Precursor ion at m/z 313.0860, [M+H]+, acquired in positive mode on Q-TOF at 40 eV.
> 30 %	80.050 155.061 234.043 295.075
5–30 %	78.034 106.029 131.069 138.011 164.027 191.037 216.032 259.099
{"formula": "C16H13ClN4O", "rdbe": "12", "groups": "amide; benzene ring; pyridine; pyrazole; aryl chloride", "smiles": "Cc1cn(-c2ccccc2Cl)nc1NC(=O)c1cccnc1", "name": "N-[1-(2-chlorophenyl)-4-methyl-1H-pyrazol-3-yl]pyridine-3-carboxamide"}
